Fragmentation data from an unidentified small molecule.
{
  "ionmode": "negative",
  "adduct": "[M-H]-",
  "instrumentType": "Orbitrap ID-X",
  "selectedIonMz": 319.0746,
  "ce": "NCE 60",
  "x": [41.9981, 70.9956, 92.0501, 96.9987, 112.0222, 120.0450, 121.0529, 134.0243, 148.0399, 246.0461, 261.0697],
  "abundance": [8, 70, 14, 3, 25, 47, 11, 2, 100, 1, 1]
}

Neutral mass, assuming [M-H]-: 319.0746 + 1.0073 = 320.0819 Da.
Elemental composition C15H16N2O4S (-3.8 ppm, RDBE 9), picked from 37 formulas within 5 ppm.
Assign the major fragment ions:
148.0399 C8H6NO2-, loss of C7H9NO2S
121.0529 C7H7NO-, loss of C8H8NO3S
120.0450 C7H6NO-, loss of C8H9NO3S
112.0222 C5H6NS-, loss of C10H9NO4
92.0501 C6H6N-, loss of C9H9NO4S
41.9981 CNO-, loss of C14H15NO3S; cyanate
Bond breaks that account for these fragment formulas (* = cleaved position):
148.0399 *Oc1ccc(NC(*)=O)c(C)c1
121.0529 *Nc1ccc(O*)cc1C
120.0450 *Nc1ccc(O*)cc1C
112.0222 *c1sc(C)nc1C
Answer: C15H16N2O4S, Cc1nc(C)c(C(=O)Nc2ccc(OCC(=O)O)cc2C)s1
